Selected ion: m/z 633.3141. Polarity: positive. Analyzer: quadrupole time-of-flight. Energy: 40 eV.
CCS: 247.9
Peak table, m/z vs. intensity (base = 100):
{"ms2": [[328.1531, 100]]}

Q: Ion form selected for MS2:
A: [2M+Na]+
Q: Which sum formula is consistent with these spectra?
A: C17H23NO4
Q: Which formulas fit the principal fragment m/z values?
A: 328.1531 C17H23NNaO4+
